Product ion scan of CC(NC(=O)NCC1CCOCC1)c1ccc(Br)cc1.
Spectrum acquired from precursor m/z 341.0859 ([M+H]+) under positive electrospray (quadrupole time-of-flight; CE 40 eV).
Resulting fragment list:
high: [99.081 [C6H11O+] / 104.063 [C8H8+]]
mid: [69.070 [C5H9+] / 116.106 [C6H14NO+] / 182.980 [C8H8Br+]]
low: [78.045 [C6H6+] / 81.069 [C6H9+] / 182.975]
